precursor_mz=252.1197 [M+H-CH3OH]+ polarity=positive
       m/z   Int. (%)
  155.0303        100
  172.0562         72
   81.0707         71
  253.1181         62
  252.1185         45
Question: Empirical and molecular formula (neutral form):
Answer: C15H19F2NO2
Question: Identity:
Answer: 2,5-difluoro-N-(4-methoxycyclohexyl)-4-methylbenzamide
Question: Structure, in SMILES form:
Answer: COC1CCC(NC(=O)c2cc(F)c(C)cc2F)CC1
Question: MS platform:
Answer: Bruker timsTOF Pro 2
Question: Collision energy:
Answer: 20 eV
